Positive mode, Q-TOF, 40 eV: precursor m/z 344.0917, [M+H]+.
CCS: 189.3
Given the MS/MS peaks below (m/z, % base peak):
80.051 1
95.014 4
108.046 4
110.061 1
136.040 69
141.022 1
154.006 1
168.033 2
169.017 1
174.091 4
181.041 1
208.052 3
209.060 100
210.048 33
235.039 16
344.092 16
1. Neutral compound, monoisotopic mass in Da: 343.0836
2. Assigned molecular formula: C16H14ClN5O2
3. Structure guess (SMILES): Cc1nc(-c2ccc(NC(=O)c3ccc(=O)n(C)c3)cc2Cl)n[nH]1
4. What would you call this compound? N-[3-chloro-4-(5-methyl-1H-1,2,4-triazol-3-yl)phenyl]-1-methyl-6-oxo-1,6-dihydropyridine-3-carboxamide
